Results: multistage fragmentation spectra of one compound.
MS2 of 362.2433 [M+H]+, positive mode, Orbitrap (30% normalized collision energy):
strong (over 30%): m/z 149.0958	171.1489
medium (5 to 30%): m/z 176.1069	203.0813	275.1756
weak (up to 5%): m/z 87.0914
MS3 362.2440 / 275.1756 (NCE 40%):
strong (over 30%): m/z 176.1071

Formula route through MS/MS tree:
C20H32N3O3+, minus C4H9NO gives C16H23N2O2+
Formula: C20H31N3O3
Smiles: C1COCCC1N1CCN(C(=O)NC(C)c2cc(C)ccc2OC)CC1
